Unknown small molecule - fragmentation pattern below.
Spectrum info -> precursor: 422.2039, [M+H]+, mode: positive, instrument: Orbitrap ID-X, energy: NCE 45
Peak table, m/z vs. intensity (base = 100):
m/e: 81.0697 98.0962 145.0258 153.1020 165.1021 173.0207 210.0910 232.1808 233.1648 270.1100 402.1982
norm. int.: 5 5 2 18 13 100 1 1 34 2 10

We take [M+H]+, so the intact neutral weighs 422.2039 - 1.0073 = 421.1966 Da.
Accurate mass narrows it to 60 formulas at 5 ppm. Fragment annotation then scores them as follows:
C20H31N5OS2 -0.9 ppm, 93%
C16H28FN5O7 -1.6 ppm, 99%
C20H23N9O2 -2.0 ppm, 95%
C22H26F3N3O2 -2.6 ppm, 100%
C17H32N3O7P -2.8 ppm, 94%
The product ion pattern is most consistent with C22H26F3N3O2 (mass error -2.6 ppm, RDBE 10).
The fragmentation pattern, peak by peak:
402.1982 C22H26F2N3O2+, loss of hydrogen fluoride (FH)
233.1648 C14H21N2O+, loss of C8H6F3NO
173.0207 C8H4F3O+, loss of C14H23N3O
165.1021 C9H13N2O+, loss of C13H14F3NO
153.1020 C8H13N2O+, loss of C14H14F3NO
98.0962 C6H12N+, loss of C16H15F3N2O2
81.0697 C6H9+, loss of C16H18F3N3O2
Identification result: 6-tert-butyl-2-({1-[2-(trifluoromethyl)benzoyl]piperidin-4-yl}methyl)-2,3-dihydropyridazin-3-one (C22H26F3N3O2) with SMILES CC(C)(C)c1ccc(=O)n(CC2CCN(C(=O)c3ccccc3C(F)(F)F)CC2)n1.
